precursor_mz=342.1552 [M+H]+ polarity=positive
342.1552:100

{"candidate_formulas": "C16H23NO7 (+1.4 ppm), C13H24FNO8 (-2.0 ppm), C14H25F2NO4S (+2.0 ppm), C10H25ClN7O2P (-4.9 ppm); 23 CHNOPSFCl formulas within 5 ppm", "formula": "C16H23NO7", "instrument": "Orbitrap ID-X", "collision_energy": "NCE 20%"}
